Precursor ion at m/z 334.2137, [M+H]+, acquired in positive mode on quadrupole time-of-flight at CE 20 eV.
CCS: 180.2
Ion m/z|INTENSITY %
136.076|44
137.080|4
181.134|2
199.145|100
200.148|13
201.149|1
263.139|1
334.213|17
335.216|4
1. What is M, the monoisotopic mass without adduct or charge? 333.2052
2. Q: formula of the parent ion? C18H28N3O3+
3. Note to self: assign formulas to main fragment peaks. 199.145 C10H19N2O2+, 136.076 C8H10NO+
4. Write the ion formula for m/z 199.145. C10H19N2O2+
5. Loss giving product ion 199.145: C8H9NO
6. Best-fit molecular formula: C18H27N3O3
7. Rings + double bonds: 7
8. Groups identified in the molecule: amide; alcohol; piperidine; pyrrolidine
9. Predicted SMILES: N1(C(=O)c2cc[nH]c2C(C)C)CCCC(O)(C(=O)N2CCCC2)C1
